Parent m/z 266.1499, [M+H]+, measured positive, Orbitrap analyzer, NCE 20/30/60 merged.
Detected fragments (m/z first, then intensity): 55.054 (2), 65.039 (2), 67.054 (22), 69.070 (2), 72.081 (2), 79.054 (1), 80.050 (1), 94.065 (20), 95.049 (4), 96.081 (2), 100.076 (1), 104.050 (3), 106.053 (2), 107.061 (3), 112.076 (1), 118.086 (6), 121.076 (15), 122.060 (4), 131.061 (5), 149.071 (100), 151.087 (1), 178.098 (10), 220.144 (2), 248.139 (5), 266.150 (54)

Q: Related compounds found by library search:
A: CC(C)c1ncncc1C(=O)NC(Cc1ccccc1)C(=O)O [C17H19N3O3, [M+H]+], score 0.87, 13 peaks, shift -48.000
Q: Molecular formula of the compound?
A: C13H19N3O3
Q: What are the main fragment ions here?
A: 149.071 C8H9N2O+; 121.076 C7H9N2+; 67.054 C5H7+
Q: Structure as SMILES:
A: CC(C)c1ncncc1C(=O)NCC(C)(C)C(=O)O
